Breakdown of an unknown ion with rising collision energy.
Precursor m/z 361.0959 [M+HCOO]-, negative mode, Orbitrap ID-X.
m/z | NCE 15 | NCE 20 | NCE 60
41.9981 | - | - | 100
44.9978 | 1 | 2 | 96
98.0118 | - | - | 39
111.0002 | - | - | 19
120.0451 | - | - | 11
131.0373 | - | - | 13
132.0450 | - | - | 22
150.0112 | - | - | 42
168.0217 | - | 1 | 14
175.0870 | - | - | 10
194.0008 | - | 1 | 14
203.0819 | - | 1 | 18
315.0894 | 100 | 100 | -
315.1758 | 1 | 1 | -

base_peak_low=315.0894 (C17H16ClN2O2-); base_peak_high=41.9981 (CNO-)
1. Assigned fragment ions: 315.0894 C17H16ClN2O2-, 203.0819 C11H11N2O2-, 194.0008 C9H5ClNO2-, 168.0217 C8H7ClNO-, 150.0112 C8H5ClN-, 132.0450 C8H6NO-, 120.0451 C7H6NO-, 111.0002 C6H4Cl-
2. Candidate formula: C17H17ClN2O2
3. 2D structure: CC(NC(=O)CNC(=O)c1cccc(Cl)c1)c1ccccc1
